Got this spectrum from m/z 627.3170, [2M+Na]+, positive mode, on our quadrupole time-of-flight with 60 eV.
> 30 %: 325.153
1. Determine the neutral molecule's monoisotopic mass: 302.1630
2. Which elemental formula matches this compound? C17H22N2O3
